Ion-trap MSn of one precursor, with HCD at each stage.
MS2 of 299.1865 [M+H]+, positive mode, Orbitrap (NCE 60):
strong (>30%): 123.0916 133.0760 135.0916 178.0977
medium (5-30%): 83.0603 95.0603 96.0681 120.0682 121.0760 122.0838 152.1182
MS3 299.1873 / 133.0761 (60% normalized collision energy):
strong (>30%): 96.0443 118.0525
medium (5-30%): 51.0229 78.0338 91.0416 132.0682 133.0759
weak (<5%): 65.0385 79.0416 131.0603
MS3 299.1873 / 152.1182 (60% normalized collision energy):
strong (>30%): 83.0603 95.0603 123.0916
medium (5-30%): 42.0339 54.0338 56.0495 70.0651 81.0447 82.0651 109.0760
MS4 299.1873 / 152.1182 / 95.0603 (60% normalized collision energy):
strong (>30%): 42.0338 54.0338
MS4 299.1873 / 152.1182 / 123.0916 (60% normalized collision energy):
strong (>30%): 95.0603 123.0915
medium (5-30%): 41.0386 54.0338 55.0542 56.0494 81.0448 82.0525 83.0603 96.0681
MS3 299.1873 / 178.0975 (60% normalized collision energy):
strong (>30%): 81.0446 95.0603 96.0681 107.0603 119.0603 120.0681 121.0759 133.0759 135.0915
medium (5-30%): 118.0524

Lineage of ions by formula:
C17H23N4O+, minus C9H14N2O gives C8H9N2+
C17H23N4O+, minus C9H9NO gives C8H14N3+, minus C3H7N gives C5H7N2+
C17H23N4O+, minus C9H9NO gives C8H14N3+, minus CH3N gives C7H11N2+
C17H23N4O+, minus C8H11N gives C9H12N3O+
Which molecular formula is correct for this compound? C17H22N4O
Give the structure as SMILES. c1(CCNC(=O)N2CCC(c3nccn3C)C2)ccccc1
